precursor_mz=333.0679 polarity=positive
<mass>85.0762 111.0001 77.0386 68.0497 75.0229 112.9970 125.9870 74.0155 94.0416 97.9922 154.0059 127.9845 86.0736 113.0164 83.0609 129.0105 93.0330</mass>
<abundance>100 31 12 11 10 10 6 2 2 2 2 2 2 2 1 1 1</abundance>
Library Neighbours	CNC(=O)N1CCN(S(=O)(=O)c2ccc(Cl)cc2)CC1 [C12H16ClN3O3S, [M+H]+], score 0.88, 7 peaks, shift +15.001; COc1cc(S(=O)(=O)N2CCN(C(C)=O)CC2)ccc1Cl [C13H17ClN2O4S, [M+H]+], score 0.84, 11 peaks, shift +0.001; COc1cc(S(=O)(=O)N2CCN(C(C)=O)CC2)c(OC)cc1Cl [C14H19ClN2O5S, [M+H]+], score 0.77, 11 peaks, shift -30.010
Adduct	[M+H]+
Formula	C13H17ClN2O4S
Precursor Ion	C13H18ClN2O4S+
Fragments	111.0001 C6H4Cl+; 85.0762 C4H9N2+; 77.0386 C6H5+
Groups	amide; methoxy; sulfonamide; benzene ring; piperazine; aryl chloride
Smiles	C1CN(S(=O)(=O)c2cc(Cl)ccc2OC)CCN1C(C)=O
Instrument	Bruker timsTOF Pro 2
Collision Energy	60 eV
Ccs	172.2
